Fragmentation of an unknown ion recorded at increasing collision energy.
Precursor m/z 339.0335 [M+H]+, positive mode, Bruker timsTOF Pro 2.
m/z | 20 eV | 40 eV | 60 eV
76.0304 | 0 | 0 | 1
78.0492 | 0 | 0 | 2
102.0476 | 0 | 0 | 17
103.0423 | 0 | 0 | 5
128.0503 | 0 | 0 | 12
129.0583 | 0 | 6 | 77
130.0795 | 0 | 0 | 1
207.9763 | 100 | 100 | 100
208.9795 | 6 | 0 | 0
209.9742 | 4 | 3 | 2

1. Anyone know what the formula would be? C14H15BrN2O3
2. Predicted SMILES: CCC(C(=O)O)C(=O)NCc1cc2cc(Br)ccc2[nH]1
3. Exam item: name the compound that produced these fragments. 2-{[(5-bromo-1H-indol-2-yl)methyl]carbamoyl}butanoic acid
